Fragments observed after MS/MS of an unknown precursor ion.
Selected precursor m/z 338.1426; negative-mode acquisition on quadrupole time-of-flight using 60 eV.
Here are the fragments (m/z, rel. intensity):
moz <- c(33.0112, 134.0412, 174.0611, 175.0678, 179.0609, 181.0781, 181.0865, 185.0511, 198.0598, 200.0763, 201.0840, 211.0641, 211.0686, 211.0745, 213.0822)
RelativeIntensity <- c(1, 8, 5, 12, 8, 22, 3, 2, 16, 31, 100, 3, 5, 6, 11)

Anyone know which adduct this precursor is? [M-H]-. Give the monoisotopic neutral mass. 339.1495. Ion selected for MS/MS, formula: C18H17FN5O-. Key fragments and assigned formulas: 213.0822 C13H10FN2-, 201.0840 C12H10FN2-, 200.0763 C12H9FN2-, 198.0598 C12H7FN2-, 175.0678 C10H8FN2-. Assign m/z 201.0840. C12H10FN2-. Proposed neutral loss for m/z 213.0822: C5H7N3O. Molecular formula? C18H18FN5O. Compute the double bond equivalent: 12. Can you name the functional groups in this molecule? amide; benzene ring; pyrrolidine; imidazole; aryl fluoride. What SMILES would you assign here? Cn1cnc(C(=O)N2CCCC2c2nc(-c3ccccc3F)c[nH]2)c1.
